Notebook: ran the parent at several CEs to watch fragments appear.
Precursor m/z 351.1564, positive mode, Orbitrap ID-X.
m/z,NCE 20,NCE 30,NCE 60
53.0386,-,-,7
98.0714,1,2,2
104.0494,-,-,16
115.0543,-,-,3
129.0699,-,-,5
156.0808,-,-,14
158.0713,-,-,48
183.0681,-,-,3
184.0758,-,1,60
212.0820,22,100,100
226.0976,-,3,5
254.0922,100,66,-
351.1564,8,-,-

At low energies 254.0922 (C14H12N3O2+) dominates the spectrum; 212.0820 (C12H10N3O+) does so at high energies.
- Give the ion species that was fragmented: [M+H]+
- Provide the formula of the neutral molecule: C18H18N6O2
- Molecular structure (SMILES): Cc1nc2c3ccccc3[nH]n2c(=O)c1CCC(=O)Nc1cnn(C)c1
- Name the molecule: EiM08-38283
